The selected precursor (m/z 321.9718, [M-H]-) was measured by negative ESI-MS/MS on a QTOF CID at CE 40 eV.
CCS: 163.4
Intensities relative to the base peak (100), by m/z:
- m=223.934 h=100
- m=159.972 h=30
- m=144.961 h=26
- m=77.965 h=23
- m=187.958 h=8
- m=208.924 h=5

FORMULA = C11H11Cl2NO4S
SMILES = O=S(=O)(NC1CC(C(=O)O)C1)c1cccc(Cl)c1Cl
NAME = 3-(2,3-dichlorobenzenesulfonamido)cyclobutane-1-carboxylic acid
